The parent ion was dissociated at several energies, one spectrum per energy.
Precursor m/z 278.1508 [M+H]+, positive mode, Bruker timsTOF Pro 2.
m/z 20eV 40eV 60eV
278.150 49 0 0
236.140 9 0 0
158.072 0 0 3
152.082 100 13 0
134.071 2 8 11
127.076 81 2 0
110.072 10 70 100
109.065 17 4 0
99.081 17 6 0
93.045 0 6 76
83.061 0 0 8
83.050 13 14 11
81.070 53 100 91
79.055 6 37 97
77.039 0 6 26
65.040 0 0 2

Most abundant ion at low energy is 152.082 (C7H10N3O+); at high energy it is 110.072 (C5H8N3+).
Annotate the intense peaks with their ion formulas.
152.082 C7H10N3O+, 134.071 C7H8N3+, 127.076 C7H11O2+, 110.072 C5H8N3+, 109.065 C7H9O+, 99.081 C6H11O+, 93.045 C5H5N2+, 83.050 C5H7O+
What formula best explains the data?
C14H19N3O3
Give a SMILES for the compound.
CC(=O)Nc1cccnc1NC(=O)C1CCCOCC1
